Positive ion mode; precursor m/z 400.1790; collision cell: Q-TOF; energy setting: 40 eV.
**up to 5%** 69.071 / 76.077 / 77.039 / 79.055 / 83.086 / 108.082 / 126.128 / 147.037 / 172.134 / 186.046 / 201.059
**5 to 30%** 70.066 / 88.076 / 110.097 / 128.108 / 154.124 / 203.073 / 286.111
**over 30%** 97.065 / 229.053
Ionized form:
[M+H]+
Give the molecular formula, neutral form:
C20H22FN5O3
Structure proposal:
CC1CN(C(=O)Nc2ccn(-c3ccc(C#N)cc3F)n2)CC2(CCOC2C)O1
